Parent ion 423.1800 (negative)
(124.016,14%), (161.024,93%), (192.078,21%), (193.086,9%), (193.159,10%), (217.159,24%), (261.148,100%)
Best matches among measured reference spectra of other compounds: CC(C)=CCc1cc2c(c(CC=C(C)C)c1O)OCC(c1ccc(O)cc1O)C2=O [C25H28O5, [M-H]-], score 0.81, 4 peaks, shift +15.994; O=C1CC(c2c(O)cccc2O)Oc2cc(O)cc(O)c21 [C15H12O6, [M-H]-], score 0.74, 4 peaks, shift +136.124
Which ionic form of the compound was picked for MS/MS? [M-H]-
Candidate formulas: C15H30Cl2N8O2 (+0.9 ppm), C20H35Cl2FN2S (-2.2 ppm), C11H28ClF3N10S (+3.1 ppm), C25H28O6 (-3.1 ppm); 70 CHNOPSFCl formulas within 5 ppm
Suggest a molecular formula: C25H28O6
Natural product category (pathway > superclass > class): Shikimates and Phenylpropanoids / Isoflavonoids
Give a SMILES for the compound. O=C1c2c(O)c(CC=C(C)C)c(O)c(CC=C(C)C)c2OCC1c1ccc(O)cc1O
So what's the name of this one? Orientanol E
Instrument: Orbitrap ID-X
Energy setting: NCE 45
